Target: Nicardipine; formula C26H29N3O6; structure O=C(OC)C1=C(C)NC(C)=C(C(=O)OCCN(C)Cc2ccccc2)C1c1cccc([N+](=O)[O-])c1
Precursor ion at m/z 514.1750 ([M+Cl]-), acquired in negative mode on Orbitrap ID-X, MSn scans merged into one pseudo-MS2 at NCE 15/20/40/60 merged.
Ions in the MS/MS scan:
mass/charge: 478.1962 45.9930 122.0244 92.0263 224.0709 108.0212 355.1646 164.0712
Relative: 100 12 10 10 3 3 3 2
